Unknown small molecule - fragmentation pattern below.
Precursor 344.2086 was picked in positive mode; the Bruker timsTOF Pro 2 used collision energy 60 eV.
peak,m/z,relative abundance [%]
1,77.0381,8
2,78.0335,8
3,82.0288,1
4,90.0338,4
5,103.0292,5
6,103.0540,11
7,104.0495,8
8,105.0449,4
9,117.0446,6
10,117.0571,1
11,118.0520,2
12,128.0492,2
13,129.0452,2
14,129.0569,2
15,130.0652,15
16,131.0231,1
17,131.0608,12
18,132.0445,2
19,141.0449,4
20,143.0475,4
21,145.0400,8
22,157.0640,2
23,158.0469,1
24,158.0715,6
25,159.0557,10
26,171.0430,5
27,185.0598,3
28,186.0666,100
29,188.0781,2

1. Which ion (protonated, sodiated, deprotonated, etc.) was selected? [M+H]+
2. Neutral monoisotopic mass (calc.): 343.2008
3. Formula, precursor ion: C18H26N5O2+
4. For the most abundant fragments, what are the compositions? 186.0666 C10H8N3O+; 159.0557 C9H7N2O+; 158.0715 C9H8N3+; 145.0400 C8H5N2O+; 131.0608 C8H7N2+; 117.0446 C7H5N2+; 105.0449 C6H5N2+; 78.0335 C5H4N+
5. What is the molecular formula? C18H25N5O2
6. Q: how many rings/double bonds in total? 9
7. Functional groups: amide; alcohol; tertiary amine; pyridine; piperazine; pyrazole
8. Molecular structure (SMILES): N1(CC(O)CC)CCN(C(=O)c2cn(C)nc2-c2cccnc2)CC1
